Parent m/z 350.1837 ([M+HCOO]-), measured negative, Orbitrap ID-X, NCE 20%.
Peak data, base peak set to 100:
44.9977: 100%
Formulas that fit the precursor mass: C15H23N5O2 (+1.1 ppm), C15H31NOS2 (+2.6 ppm), C12H24FN5O3 (-2.7 ppm), C10H24ClN9 (+3.9 ppm), C13H28N3O3P (-4.4 ppm); 6 CHNOPSFCl formulas within 5 ppm. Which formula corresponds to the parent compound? C15H23N5O2. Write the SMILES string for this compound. O=C(NC1CCC(O)CC1)N1CCN(c2cnccn2)CC1. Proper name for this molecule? 4-(pyrazin-2-yl)-N-[(1r,4r)-4-hydroxycyclohexyl]piperazine-1-carboxamide.
